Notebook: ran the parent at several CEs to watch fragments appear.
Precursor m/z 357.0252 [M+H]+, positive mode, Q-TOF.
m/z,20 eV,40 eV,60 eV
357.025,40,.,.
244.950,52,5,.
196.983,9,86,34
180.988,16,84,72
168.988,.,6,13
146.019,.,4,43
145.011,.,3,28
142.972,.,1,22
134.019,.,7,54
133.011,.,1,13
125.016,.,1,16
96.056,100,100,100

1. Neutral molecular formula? C13H13ClN4O2S2
2. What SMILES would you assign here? Cc1sc2ccc(Cl)cc2c1S(=O)(=O)NC(C)c1nc[nH]n1
3. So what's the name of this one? 5-chloro-2-methyl-N-[1-(1H-1,2,4-triazol-3-yl)ethyl]-1-benzothiophene-3-sulfonamide
